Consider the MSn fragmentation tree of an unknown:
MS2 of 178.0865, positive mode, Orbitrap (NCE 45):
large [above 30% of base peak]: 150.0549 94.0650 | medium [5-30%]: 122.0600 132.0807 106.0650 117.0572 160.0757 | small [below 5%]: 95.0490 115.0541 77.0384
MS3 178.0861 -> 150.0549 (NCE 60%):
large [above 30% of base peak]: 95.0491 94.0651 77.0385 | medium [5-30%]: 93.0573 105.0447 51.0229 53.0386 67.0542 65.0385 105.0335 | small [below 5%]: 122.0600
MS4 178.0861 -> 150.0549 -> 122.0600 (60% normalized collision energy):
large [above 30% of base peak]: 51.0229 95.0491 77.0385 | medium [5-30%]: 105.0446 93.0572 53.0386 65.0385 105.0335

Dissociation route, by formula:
C10H12NO2+ -(C2H4)-> C8H8NO2+ -(CO)-> C7H8NO+
Precursor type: [M+H]+. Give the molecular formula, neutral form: C10H11NO2. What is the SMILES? O=C(O)c1cccc2c1CCCN2.
